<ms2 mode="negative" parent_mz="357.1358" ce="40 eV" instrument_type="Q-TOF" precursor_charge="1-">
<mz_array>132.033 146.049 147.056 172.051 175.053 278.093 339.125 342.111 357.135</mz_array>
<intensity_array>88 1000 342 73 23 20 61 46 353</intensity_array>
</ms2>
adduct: [M-H]-
fragments: 339.125 C21H15N4O-; 172.051 C9H6N3O-; 147.056 C8H7N2O-; 146.049 C8H6N2O-; 132.033 C7H4N2O-
neutral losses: H2O (water) to 339.125
formula: C21H18N4O2
rdbe: 15
groups: amide, benzene ring, pyridine, imidazole
smiles: Cn1c(=O)[nH]c2cc(C(=O)NC(c3ccccc3)c3ccccn3)ccc21
